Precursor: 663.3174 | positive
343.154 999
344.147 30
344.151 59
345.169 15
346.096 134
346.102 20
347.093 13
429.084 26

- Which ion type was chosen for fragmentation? [2M+Na]+
- Candidate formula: C19H20N4O
- Instrument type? Bruker timsTOF Pro 2
- Energy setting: 20 eV
- Collision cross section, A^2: 245.0
